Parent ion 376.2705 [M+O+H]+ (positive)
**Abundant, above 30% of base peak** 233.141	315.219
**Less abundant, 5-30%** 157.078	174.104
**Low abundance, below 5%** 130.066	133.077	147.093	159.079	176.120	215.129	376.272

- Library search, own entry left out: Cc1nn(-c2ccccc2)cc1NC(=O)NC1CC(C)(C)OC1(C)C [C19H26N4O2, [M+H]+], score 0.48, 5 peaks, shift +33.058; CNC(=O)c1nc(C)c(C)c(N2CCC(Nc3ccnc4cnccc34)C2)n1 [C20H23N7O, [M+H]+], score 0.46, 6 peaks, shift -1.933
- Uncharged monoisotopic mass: 359.2685
- Chemical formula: C20H33N5O
- Which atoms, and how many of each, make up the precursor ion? C20H34N5O2+
- Anyone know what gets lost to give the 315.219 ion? C2H7NO
- Top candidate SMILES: Cc1nc(C(=O)N(C)C2CC(C)(C)C2)nc(N2CCC(N(C)C)C2)c1C
- Instrument: Bruker timsTOF Pro 2
- Energy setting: 20/40/60 eV combined
- CCS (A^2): 196.3
